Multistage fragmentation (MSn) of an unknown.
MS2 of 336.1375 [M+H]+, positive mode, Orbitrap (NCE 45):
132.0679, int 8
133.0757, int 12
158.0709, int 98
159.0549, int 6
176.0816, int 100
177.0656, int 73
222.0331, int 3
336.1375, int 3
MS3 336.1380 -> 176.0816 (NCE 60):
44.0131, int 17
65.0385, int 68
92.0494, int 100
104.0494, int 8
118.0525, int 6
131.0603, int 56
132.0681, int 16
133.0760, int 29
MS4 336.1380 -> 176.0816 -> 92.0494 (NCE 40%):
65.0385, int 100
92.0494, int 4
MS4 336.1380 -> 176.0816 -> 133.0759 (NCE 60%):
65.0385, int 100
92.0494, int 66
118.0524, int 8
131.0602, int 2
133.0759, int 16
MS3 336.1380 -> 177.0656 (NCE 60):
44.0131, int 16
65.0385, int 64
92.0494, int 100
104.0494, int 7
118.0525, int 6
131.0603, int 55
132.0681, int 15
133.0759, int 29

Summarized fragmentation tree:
C16H22N3O3S+ -(C7H12O2S)-> C9H10N3O+ -(CHNO)-> C8H9N2+
1. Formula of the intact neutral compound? C16H21N3O3S
2. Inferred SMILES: Cn1cnc2cc(C(=O)NS(=O)(=O)CC3CCCCC3)ccc21
